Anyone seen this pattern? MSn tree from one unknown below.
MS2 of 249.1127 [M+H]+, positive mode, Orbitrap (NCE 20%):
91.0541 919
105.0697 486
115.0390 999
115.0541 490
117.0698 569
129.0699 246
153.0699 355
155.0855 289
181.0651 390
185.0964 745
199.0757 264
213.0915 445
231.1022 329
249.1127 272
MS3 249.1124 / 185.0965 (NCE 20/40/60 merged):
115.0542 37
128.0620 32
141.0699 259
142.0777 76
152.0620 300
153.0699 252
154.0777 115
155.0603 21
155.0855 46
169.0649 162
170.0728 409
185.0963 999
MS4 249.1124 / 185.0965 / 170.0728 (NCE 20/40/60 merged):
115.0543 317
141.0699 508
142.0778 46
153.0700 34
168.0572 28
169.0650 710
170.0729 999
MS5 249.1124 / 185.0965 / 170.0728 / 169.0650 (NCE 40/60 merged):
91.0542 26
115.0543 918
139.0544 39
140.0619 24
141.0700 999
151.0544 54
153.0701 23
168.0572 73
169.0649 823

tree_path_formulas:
C14H17O4+, minus CH4O3 gives C13H13O+, minus CH3 gives C12H10O+, minus H gives C12H9O+
FORMULA: C14H16O4
CLASS: Phenylpropanoids and polyketides / Kavalactones
NAME: (+)-Dihydrokawain-5-ol
SMILES: c1ccccc1CCC1OC(=O)C=C(OC)C1O
